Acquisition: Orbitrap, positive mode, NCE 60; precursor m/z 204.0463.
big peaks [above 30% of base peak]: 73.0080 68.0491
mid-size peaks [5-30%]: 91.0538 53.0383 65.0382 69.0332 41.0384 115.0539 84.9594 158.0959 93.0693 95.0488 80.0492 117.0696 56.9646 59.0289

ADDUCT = [M+H]+
CANDIDATE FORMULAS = C6H9F4NS (-0.8 ppm), C5H12Cl2FN3 (-1.0 ppm), C8H7F2NO3 (-1.9 ppm), C11H6FNO2 (+3.8 ppm)
FORMULA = C8H7F2NO3
PRECURSOR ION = C8H8F2NO3+
GROUPS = carboxylic acid
SMILES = O=C(O)c1oc(C2CC2)nc1C(F)F
